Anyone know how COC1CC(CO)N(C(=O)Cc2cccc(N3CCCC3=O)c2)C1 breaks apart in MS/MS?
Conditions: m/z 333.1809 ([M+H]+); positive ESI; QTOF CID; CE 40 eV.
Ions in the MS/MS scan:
315.170 (8), 202.087 (3), 174.092 (100), 146.097 (10), 132.103 (53), 130.065 (2), 129.070 (3), 118.066 (3), 114.092 (11), 100.077 (37), 82.066 (19), 80.051 (3)
Ion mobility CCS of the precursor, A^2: 175.3
